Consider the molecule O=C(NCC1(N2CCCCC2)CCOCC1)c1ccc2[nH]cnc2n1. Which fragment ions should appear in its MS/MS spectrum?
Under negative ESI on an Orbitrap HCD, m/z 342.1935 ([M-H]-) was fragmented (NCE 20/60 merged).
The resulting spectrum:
66.009:23 117.033:122[C6H3N3-] 118.041:744[C6H4N3-] 173.047:37[C8H5N4O-] 342.193:999[C18H24N5O2-]
